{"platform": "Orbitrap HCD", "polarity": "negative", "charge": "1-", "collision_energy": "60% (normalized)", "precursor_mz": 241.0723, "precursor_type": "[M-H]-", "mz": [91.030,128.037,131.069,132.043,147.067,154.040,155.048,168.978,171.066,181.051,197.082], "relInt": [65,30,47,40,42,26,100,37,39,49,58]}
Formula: C12H10N4O2
Precursor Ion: C12H9N4O2-
Smiles: Cn1cc(-c2cn3ccc(C(=O)O)cc3n2)cn1
Name: 2-(1-methyl-1H-pyrazol-4-yl)imidazo[1,2-a]pyridine-7-carboxylic acid
